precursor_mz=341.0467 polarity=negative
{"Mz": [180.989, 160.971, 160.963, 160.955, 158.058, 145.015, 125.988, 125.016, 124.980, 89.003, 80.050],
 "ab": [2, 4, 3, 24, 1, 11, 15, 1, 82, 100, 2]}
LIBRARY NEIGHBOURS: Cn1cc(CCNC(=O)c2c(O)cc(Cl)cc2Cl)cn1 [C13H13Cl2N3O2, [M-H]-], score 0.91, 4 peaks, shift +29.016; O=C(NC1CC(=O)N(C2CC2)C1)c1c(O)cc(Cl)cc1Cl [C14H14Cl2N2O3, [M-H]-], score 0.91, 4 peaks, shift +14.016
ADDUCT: [M-H]-
FORMULA: C15H16Cl2N2O3
SMILES: Cc1noc(C)c1C(C)CNC(=O)c1c(O)cc(Cl)cc1Cl
INSTRUMENT: Bruker timsTOF Pro 2
COLLISION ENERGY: 60 eV
CCS: 177.8
